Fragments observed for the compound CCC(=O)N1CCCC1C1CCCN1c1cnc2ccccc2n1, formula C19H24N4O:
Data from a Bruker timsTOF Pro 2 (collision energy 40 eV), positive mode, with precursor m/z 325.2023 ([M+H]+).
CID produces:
325.202 8
269.177 9
252.151 9
198.103 9
158.072 100
129.045 12
124.113 46
107.086 10
96.081 6
95.086 7
79.054 17
70.065 8
CCS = 176.1
